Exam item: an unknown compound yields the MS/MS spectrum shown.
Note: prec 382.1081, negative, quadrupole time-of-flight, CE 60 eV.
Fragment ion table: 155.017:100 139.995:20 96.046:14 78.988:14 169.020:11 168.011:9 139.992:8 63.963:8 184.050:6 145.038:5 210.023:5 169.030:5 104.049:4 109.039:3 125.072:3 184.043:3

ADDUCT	[M+HCOO]-
FORMULA	C15H19N3O4S
NAME	3-[(3,5-dimethyl-1,2-oxazol-4-yl)methyl]-1-[(4-methanesulfonylphenyl)methyl]urea
SMILES	Cc1noc(C)c1CNC(=O)NCc1ccc(S(C)(=O)=O)cc1
